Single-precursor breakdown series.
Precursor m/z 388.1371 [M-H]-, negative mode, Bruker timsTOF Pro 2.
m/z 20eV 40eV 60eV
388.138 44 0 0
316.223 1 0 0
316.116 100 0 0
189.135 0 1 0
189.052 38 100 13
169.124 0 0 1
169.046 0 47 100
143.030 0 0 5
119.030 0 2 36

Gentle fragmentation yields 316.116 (C18H16F2NO2-) as the main ion, while stronger fragmentation makes 169.046 (C12H6F-) the main ion.
fragments: 316.116 C18H16F2NO2-; 189.052 C12H7F2-; 169.046 C12H6F-
formula: C21H21F2NO4
smiles: O=C(O)CCN(C(=O)c1ccc(-c2ccc(F)cc2)cc1F)C1CCOCC1
name: 3-(1-{3,4'-difluoro-[1,1'-biphenyl]-4-yl}-N-(oxan-4-yl)formamido)propanoic acid
